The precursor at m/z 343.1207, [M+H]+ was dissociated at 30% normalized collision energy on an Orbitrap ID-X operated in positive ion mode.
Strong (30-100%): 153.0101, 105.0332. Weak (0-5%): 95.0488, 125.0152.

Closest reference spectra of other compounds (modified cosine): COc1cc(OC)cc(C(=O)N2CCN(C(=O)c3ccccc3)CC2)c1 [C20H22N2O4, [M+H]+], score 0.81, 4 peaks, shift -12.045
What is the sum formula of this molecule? C19H19ClN2O2
Assign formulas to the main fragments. 153.0101 C8H6ClO+; 105.0332 C7H5O+
Which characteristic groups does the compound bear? amide, benzene ring, piperazine, aryl chloride
Candidate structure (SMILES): Cc1ccc(Cl)cc1C(=O)N1CCN(C(=O)c2ccccc2)CC1
